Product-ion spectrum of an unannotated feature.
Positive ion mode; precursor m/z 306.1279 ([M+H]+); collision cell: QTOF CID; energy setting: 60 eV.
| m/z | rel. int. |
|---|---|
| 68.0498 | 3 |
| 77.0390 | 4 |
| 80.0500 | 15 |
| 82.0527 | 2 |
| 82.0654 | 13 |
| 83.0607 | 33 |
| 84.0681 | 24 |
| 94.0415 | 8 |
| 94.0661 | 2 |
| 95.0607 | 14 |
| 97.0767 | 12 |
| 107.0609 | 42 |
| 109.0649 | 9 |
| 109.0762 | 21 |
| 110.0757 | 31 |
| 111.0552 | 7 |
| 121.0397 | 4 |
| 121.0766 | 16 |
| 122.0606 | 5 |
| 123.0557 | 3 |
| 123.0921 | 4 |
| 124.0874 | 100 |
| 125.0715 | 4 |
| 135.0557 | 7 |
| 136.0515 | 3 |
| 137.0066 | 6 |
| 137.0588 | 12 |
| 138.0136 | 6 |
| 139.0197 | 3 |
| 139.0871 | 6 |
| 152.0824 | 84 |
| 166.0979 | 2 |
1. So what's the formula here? C15H19N3O2S
2. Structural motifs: amide, methoxy, thioether, benzene ring, pyrazole
3. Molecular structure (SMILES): C(Sc1ccc(OC)cc1)C(=O)Nc1c(C)nn(C)c1C
